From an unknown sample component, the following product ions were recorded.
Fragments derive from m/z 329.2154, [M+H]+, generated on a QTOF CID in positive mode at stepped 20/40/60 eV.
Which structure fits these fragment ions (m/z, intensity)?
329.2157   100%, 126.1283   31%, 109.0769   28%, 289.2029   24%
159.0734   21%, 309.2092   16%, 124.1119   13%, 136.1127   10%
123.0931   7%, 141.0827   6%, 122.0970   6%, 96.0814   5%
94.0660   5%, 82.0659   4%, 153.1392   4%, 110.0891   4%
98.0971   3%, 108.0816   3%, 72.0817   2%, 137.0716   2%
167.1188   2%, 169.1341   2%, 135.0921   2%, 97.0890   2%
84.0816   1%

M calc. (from [M+H]+): 329.2154 - 1.0073 = 328.2081 Da
Candidates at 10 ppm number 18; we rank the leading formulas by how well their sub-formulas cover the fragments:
C16H26F2N4O +2.0 ppm, 86%
C18H30ClFN2 -0.1 ppm, 70%
C19H25FN4 +5.5 ppm, 70%
C11H24N10O2 -0.8 ppm, 61%
The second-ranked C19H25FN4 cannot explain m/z 159.0734, whereas C16H26F2N4O assigns it as C7H9F2N2+.
Record: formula C16H26F2N4O; mass accuracy +2.0 ppm; RDBE 5; chosen by fragment support.
Peak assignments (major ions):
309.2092 C16H26FN4O+, loss of hydrogen fluoride (FH)
289.2029 C16H25N4O+, loss of F2H2
159.0734 C7H9F2N2+, loss of C9H18N2O
141.0827 C7H10FN2+, loss of C9H17FN2O
126.1283 C8H16N+, loss of C8H11F2N3O
124.1119 C8H14N+, loss of C8H13F2N3O
122.0970 C8H12N+, loss of C8H15F2N3O
96.0814 C6H10N+, loss of C10H17F2N3O
82.0659 C5H8N+, loss of C11H19F2N3O
Our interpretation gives 2-[1-(difluoromethyl)-3,5-dimethyl-1H-pyrazol-4-yl]-N-[(1-ethylpiperidin-4-yl)methyl]acetamide (C16H26F2N4O): C(F)(F)n1nc(C)c(CC(=O)NCC2CCN(CC)CC2)c1C
